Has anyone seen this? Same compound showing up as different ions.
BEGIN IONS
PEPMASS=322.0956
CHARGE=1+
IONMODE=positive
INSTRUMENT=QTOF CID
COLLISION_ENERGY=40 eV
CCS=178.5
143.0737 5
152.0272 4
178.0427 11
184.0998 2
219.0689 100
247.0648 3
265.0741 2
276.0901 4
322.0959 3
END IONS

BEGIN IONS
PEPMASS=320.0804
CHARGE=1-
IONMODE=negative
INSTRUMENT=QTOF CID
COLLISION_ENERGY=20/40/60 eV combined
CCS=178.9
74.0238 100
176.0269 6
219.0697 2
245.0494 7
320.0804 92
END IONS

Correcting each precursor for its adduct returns 321.0883 from 322.0956 as [M+H]+, 321.0877 from 320.0804 as [M-H]-.
Q: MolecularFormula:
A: C15H16ClN3O3
Q: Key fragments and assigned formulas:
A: from the [M+H]+ precursor, 276.0901 C14H15ClN3O+; 247.0648 C13H12ClN2O+; 219.0689 C12H12ClN2+
Q: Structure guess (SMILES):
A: Cc1nn(-c2ccc(Cl)cc2)c(C)c1CC(=O)NCC(=O)O
